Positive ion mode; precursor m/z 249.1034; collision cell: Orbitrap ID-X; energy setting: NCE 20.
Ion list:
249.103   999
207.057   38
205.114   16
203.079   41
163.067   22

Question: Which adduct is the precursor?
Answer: [M+H]+
Question: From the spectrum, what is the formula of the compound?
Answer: C13H13FN2O2
Question: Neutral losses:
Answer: C3H6 (propene) to 207.057
Question: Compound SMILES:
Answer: c1(F)ccc(-n2ncc(C(=O)O)c2C(C)C)cc1
Question: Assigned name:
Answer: 1-(4-fluorophenyl)-5-(propan-2-yl)-1H-pyrazole-4-carboxylic acid
